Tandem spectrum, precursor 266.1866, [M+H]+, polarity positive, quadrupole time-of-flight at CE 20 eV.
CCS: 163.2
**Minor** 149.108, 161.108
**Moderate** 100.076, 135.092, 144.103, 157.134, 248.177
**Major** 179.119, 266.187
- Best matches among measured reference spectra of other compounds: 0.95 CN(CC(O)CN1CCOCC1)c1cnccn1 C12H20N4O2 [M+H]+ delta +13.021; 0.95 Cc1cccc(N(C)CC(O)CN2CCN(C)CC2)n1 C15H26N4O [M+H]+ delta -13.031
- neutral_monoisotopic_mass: 265.1790
- Elemental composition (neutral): C14H23N3O2
- Determine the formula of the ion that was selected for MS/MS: C14H24N3O2+
- Elucidated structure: C(C(O)CN1CCOCC1)N(C)c1cccc(C)n1
